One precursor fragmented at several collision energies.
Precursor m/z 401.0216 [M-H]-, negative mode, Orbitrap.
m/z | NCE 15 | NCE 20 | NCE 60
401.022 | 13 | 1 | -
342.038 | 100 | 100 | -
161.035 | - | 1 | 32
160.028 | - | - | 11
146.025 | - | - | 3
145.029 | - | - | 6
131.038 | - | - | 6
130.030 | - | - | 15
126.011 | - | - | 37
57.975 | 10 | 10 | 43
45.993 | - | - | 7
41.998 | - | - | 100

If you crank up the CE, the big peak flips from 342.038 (C15H9ClN5O3-) to 41.998 (CNO-).
1. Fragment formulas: 342.038 C15H9ClN5O3-; 57.975 CNS-; 41.998 CNO-
2. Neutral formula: C16H11ClN6O3S
3. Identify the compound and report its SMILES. NC(=S)n1[nH]c(-c2ccc([N+](=O)[O-])cc2)c(N=Nc2cccc(Cl)c2)c1=O
